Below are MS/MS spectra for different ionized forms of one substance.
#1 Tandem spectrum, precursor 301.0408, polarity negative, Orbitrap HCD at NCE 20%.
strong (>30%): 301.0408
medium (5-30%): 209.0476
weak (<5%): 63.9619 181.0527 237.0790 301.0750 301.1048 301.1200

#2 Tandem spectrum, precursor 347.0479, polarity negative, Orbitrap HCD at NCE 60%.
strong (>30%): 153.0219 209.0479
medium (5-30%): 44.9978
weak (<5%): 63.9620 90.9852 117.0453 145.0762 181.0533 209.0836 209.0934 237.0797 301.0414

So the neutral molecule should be 302.0481 from 301.0408 as [M-H]-, 302.0497 from 347.0479 as [M+HCOO]-.
FORMULA	C12H15ClN2O3S
FRAGMENTS	from the [M+HCOO]- precursor, 209.0479 C10H10ClN2O-; 153.0219 C7H6ClN2-; 63.9620 O2S-
SMILES	c1(Cl)ccc(NC(=O)CC)cc1N1CCCS1(=O)=O
